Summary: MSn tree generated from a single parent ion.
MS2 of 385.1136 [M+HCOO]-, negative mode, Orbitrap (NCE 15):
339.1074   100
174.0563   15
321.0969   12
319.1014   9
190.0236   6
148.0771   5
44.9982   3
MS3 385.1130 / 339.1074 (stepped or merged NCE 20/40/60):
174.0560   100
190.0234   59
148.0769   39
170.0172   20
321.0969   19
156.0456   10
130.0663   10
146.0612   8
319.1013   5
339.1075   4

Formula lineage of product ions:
C16H16F3N4O4-, minus CH2O2 gives C15H14F3N4O2-
FORMULA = C15H15F3N4O2
SMILES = O=C(Nc1cnn(CC(F)(F)F)c1)NC1c2ccccc2CC1O
